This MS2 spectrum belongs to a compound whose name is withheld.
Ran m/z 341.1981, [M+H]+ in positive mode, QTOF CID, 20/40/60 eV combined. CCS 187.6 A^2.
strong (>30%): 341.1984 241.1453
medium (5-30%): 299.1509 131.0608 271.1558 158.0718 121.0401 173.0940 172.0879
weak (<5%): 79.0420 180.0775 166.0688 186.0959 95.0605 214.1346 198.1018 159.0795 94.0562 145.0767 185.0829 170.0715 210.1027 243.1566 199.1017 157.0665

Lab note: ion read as [M+H]+, so M = 341.1981 - 1.0073 = 340.1908 Da.
Q: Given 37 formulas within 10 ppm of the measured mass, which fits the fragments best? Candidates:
C10H26FN8O2P +2.3 ppm, 66%
C19H24N4O2 +2.6 ppm, 84%
C9H22F2N10O2 +3.8 ppm, 76%
C12H21FN10O +7.2 ppm, 80%
Going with C19H24N4O2 here - most fragments fit it, +2.6 ppm off, RDBE 10.
Consistent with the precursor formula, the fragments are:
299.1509 C16H19N4O2+, loss of C3H6
271.1558 C15H19N4O+, loss of C4H6O
241.1453 C14H17N4+, loss of C5H8O2
172.0879 C10H10N3+, loss of C9H15NO2
158.0718 C9H8N3+, loss of C10H17NO2
95.0605 C5H7N2+, loss of C14H18N2O2
79.0420 C5H5N+, loss of C14H20N3O2
Explained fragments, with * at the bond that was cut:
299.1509 *OCC(=O)N1Cc2cnn(-c3ccncc3)c2CC(C)(C)C1
271.1558 *C(=O)N1Cc2cnn(-c3ccncc3)c2CC(C)(C)C1
241.1453 *N1Cc2cnn(-c3ccncc3)c2CC(C)(C)C1
172.0879 *Cc1cnn(-c2ccncc2)c1C*
Correct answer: C=CCOCC(=O)N1Cc2cnn(-c3ccncc3)c2CC(C)(C)C1 with formula C19H24N4O2
Positional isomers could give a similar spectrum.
